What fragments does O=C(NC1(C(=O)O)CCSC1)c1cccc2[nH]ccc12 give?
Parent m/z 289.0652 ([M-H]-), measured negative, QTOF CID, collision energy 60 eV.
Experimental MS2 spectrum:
199.086 23 C12H11N2O-
183.056 29 C11H7N2O-
158.061 119
156.081 34
141.045 44 C9H5N2-
116.050 999 C8H6N-
115.042 786
114.034 41 C8H4N-
CCS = 180.5
